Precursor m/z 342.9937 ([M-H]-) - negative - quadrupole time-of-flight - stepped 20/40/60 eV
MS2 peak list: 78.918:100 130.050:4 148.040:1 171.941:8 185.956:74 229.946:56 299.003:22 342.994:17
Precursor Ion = C12H12BrN2O5-
Formula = C12H13BrN2O5
Rdbe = 7
Groups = carboxylic acid, amide, pyridine, morpholine, aryl bromide
Smiles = O=C(O)C1COCCN1C(=O)Cn1cc(Br)ccc1=O
Name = 4-[2-(5-bromo-2-oxo-1,2-dihydropyridin-1-yl)acetyl]morpholine-3-carboxylic acid
